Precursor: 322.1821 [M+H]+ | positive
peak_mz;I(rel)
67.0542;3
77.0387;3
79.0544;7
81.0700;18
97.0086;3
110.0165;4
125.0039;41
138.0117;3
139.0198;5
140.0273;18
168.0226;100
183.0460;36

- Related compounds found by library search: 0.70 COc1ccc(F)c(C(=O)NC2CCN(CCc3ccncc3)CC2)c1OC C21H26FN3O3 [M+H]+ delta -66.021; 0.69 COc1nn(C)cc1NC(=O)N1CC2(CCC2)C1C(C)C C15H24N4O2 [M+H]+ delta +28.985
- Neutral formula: C18H24FNO3
- MS2 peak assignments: 183.0460 C9H8FO3+; 140.0273 C7H5FO2+; 139.0198 C7H4FO2+; 81.0700 C6H9+; 79.0544 C6H7+
- Hydrogen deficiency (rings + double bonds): 7
- What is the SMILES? Fc1ccc(OC)c(C(=O)NC2CC3CCCC(C3)C2)c1OC
- State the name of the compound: N-{bicyclo[3.3.1]nonan-3-yl}-3-fluoro-2,6-dimethoxybenzamide
- Which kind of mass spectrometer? Bruker timsTOF Pro 2
- Energy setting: 60 eV
- CCS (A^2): 176.7
